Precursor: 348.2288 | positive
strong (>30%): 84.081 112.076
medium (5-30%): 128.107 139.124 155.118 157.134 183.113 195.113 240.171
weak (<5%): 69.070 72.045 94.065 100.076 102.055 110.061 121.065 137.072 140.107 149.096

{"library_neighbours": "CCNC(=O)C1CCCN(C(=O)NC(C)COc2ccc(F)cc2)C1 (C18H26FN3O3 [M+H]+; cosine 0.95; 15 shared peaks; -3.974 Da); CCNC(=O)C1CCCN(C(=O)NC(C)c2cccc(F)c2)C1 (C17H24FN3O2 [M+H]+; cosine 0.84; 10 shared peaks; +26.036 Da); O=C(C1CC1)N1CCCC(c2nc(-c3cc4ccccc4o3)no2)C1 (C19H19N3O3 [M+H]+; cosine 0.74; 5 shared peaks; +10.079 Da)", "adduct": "[M+H]+", "neutral_mass": "347.2209", "candidate_formulas": "C16H30FN3O4 (-1.5 ppm), C19H29N3O3 (+1.8 ppm), C14H30ClN7O (+4.3 ppm), C14H29F4N3O2 (+5.6 ppm), C12H26FN9O2 (+6.3 ppm); 20 CHNOPSFCl formulas within 10 ppm", "formula": "C19H29N3O3", "fragments": "157.134 C8H17N2O+; 112.076 C6H10NO+; 84.081 C5H10N+", "groups": "amide; urea; benzene ring; piperidine", "smiles": "CCNC(=O)C1CCCN(C(=O)NC(C)COc2cccc(C)c2)C1", "instrument": "Bruker timsTOF Pro 2", "collision_energy": "40 eV", "ccs": "187.6"}
